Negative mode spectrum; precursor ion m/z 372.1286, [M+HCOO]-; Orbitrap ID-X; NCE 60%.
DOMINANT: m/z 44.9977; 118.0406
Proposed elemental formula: C14H16F3N5O. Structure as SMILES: O=C(NC1CCN(CC(F)(F)F)CC1)c1cnn2ccncc12.
